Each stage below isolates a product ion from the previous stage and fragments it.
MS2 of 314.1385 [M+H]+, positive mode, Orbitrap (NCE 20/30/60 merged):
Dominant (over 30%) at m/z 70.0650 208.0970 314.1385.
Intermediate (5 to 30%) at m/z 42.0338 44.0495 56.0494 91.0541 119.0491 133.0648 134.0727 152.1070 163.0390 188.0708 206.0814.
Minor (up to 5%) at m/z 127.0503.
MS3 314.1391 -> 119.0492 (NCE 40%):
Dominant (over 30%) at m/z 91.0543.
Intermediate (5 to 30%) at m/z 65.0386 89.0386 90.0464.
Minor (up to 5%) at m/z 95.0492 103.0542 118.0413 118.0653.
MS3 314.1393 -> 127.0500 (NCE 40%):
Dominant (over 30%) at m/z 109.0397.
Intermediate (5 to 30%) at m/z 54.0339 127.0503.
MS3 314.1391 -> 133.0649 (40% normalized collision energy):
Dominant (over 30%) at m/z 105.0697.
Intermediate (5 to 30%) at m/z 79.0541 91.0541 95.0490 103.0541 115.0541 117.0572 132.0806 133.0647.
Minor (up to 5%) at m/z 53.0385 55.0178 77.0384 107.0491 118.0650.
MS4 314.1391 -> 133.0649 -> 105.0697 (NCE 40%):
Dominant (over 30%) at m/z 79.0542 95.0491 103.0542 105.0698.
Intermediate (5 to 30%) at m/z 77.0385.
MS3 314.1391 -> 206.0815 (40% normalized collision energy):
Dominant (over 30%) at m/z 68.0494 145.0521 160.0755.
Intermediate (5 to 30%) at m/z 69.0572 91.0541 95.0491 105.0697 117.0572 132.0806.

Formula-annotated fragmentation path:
C18H20NO4+ -(C10H13NO3)-> C8H7O+
C18H20NO4+ -(C9H11NO3)-> C9H9O+ -(CO)-> C8H9+
C18H20NO4+ -(C7H8O)-> C11H12NO3+
{"formula": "C18H19NO4", "smiles": "O=C(O)c1cccc(OCCN2CCOc3ccccc3C2)c1"}
